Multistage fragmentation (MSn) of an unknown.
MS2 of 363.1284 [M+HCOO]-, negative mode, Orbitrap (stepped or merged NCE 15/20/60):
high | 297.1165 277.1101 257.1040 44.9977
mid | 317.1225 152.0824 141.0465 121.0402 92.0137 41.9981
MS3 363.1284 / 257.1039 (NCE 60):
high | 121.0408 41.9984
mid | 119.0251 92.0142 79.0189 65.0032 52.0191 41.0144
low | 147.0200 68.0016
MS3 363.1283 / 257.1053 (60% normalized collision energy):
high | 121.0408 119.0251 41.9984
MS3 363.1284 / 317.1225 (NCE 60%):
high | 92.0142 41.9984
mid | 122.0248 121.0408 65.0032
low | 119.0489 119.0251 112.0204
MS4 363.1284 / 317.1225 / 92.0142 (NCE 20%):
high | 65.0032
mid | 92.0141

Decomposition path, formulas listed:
C14H18F3N4O4-, minus CH5F3O2 gives C13H13N4O2-
C14H18F3N4O4-, minus CH2O2 gives C13H16F3N4O2-, minus C8H14F3N3O gives C5H2NO-
formula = C13H17F3N4O2
smiles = CC(C(=O)N1CC(C(N)=O)C(C(F)(F)F)C1)c1cnn(C)c1
